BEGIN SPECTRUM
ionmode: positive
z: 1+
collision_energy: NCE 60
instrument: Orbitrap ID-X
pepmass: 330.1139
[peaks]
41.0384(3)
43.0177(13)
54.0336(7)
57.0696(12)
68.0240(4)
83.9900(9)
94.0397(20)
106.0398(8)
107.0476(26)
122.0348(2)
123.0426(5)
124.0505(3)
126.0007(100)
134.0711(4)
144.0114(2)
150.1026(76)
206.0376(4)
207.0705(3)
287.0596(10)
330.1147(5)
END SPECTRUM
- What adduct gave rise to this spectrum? [M+H]+
- What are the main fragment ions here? 287.0596 C11H9N7OS+, 57.0696 C4H9+, 54.0336 C3H4N+
- Fragment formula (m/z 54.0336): C3H4N+
- What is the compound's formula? C14H15N7OS
- Suggested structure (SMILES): Cc1cc(-c2nn3c(-c4cc(CC(C)C)[nH]n4)nnc3s2)no1
